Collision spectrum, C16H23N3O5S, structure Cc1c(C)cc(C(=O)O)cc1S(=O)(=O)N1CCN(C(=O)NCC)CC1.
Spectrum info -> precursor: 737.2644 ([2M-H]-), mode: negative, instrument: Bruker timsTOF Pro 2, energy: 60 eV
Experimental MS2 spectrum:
149.039 64 C4H9N2O2S-
184.044 67 C8H10NO2S-
253.102 999 C12H17N2O2S-
297.092 350 C13H17N2O4S-
368.128 173 C16H22N3O5S-
CCS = 265.3
